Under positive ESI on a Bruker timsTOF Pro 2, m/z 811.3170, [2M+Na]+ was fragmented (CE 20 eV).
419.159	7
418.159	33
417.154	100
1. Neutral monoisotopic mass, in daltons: 394.1641
2. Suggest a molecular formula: C21H22N4O4
